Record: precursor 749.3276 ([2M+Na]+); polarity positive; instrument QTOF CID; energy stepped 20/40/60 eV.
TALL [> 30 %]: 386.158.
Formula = C20H21N5O2
Rdbe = 13
Smiles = c1cc(OCc2nnnn2-c2ccccc2)ccc1C(=O)NC1CCCC1
